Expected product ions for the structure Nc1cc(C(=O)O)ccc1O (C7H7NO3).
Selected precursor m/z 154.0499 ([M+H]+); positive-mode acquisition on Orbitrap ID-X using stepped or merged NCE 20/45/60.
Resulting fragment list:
+++ [over 30%]: m/z 80.049 [C5H6N+]	108.044 [C6H6NO+]	154.050 [C7H8NO3+]
++ [5 to 30%]: m/z 53.038	63.023 [C5H3+]	65.038 [C5H5+]	136.039 [C7H6NO2+]
+ [up to 5%]: m/z 90.034 [C6H4N+]	111.044 [C6H7O2+]
